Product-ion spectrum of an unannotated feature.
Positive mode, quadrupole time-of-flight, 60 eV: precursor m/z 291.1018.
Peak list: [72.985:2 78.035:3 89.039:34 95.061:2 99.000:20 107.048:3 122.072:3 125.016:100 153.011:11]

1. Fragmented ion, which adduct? [M+H]+
2. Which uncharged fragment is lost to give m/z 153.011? C6H10N4
3. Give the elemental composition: C14H15ClN4O
4. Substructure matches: amide; benzene ring; aryl chloride
5. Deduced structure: Cc1cc(Cl)ccc1C(=O)NC1(c2nnc[nH]2)CCC1
